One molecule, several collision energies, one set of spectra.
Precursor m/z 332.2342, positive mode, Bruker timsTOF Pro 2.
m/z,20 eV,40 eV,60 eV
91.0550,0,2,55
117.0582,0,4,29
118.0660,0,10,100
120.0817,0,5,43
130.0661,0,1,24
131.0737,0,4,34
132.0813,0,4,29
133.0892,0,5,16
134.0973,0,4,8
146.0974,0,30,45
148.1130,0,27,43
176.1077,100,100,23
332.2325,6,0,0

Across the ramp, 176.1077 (C11H14NO+) is the base peak at the low end and 118.0660 (C8H8N+) at the high end.
{"adduct": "[M+H]+", "fragments": "176.1077 C11H14NO+, 148.1130 C10H14N+, 146.0974 C10H12N+, 133.0892 C9H11N+, 132.0813 C9H10N+, 131.0737 C9H9N+, 130.0661 C9H8N+, 120.0817 C8H10N+", "formula": "C19H29N3O2", "smiles": "c1ccc(N2CCOCC2)c(CNCC2CN(C3CC3)CCO2)c1"}
